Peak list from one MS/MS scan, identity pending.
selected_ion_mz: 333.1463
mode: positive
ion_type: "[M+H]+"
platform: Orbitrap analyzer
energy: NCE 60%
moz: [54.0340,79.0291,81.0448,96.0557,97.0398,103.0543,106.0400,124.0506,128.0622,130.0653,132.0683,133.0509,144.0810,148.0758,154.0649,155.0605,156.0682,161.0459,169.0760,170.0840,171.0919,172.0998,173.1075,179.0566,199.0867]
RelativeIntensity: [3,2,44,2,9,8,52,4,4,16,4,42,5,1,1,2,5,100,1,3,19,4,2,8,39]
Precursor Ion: C18H17N6O+
Fragments: 199.0867 C12H11N2O+; 172.0998 C11H12N2+; 171.0919 C11H11N2+; 170.0840 C11H10N2+; 161.0459 C7H5N4O+; 156.0682 C10H8N2+; 133.0509 C6H5N4+; 81.0448 C4H5N2+
Formula: C18H16N6O
Groups: amide, benzene ring, imidazole, pyrazole, pyrimidine
Smiles: n12cccnc1nc(NC(=O)c1ccc(-n3nc(C)cc3C)cc1)c2
